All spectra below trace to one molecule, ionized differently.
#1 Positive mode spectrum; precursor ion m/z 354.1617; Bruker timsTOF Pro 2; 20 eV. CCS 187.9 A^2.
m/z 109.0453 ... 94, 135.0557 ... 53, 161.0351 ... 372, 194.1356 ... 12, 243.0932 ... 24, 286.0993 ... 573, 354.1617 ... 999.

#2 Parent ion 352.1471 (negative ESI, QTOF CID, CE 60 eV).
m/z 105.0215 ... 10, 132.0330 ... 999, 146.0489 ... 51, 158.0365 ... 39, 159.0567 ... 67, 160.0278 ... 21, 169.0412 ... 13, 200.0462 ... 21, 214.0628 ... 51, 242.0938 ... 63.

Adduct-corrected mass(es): 353.1544 from 354.1617 as [M+H]+; 353.1544 from 352.1471 as [M-H]-.
MolecularFormula: C20H20FN3O2. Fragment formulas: from the [M+H]+ precursor, 286.0993 C15H13FN3O2+; 161.0351 C8H5N2O2+; 135.0557 C7H7N2O+; 109.0453 C7H6F+. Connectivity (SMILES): O=C(c1ccc2[nH]c(=O)[nH]c2c1)N(Cc1cccc(F)c1)C1CCCC1.
